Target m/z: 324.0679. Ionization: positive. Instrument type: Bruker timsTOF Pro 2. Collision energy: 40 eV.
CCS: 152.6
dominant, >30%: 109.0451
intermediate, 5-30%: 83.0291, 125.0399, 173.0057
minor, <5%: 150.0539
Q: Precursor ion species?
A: [M+H-NH3]+
Q: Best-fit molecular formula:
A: C13H16F4N2O2S
Q: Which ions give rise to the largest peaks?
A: 109.0451 C7H6F+
Q: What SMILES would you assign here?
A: Cc1cccc(S(=O)(=O)N2CC(N)CCC2C(F)(F)F)c1F
